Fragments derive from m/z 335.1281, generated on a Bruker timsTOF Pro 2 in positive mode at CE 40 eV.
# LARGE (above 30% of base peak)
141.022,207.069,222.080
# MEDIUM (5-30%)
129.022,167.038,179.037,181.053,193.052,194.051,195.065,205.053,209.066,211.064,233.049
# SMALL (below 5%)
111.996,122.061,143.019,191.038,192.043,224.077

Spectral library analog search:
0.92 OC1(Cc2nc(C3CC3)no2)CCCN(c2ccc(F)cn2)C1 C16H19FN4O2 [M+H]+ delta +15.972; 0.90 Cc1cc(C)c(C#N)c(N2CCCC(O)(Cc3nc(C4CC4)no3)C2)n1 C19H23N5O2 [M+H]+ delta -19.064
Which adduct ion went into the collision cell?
[M+H]+
Molecular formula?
C16H19ClN4O2
Which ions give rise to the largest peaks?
207.069 C11H12ClN2+, 205.053 C11H10ClN2+, 193.052 C10H10ClN2+, 181.053 C9H10ClN2+, 179.037 C9H8ClN2+, 167.038 C8H8ClN2+, 141.022 C6H6ClN2+, 129.022 C5H6ClN2+
Connectivity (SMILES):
OC1(Cc2nc(C3CC3)no2)CCCN(c2ccc(Cl)cn2)C1
